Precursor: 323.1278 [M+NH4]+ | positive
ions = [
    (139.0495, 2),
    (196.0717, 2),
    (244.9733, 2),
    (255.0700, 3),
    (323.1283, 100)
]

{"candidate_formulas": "C10H13F2N5O4 (+1.4 ppm), C8H15F4N5OS (+2.1 ppm), C15H16ClN3O2 (+2.9 ppm), C11H9F2N9 (-3.0 ppm); 23 CHNOPSFCl formulas within 5 ppm", "formula": "C15H16ClN3O2", "smiles": "O=C(Nc1nnc(-c2ccccc2Cl)o1)C1CCCCC1", "name": "N-[5-(2-chlorophenyl)-1,3,4-oxadiazol-2-yl]cyclohexanecarboxamide", "instrument": "Orbitrap ID-X", "collision_energy": "20% (normalized)"}
